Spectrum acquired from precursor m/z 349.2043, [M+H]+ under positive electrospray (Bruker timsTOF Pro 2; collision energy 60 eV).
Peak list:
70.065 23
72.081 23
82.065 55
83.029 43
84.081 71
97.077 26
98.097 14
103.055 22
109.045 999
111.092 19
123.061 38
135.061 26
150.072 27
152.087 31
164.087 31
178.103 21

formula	C18H25FN4O2
smiles	COC(C)c1noc(CN2CCCN(Cc3cccc(F)c3)CC2)n1
name	1-[(3-fluorophenyl)methyl]-4-{[3-(1-methoxyethyl)-1,2,4-oxadiazol-5-yl]methyl}-1,4-diazepane
